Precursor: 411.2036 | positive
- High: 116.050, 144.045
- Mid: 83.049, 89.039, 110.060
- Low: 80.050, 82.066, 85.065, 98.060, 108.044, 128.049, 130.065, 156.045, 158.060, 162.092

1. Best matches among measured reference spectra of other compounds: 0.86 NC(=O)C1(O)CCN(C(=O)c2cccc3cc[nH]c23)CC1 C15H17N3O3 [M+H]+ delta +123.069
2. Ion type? [M+H]+
3. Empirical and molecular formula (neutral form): C22H26N4O4
4. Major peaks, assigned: 144.045 C9H6NO+; 116.050 C8H6N+; 110.060 C6H8NO+; 83.049 C5H7O+
5. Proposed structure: O1CCC(c2noc(C3(OC)CCN(C(=O)c4cc5ccccc5[nH]4)CC3)n2)CC1
6. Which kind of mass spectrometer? Bruker timsTOF Pro 2
7. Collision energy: 60 eV
8. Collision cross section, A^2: 188.6
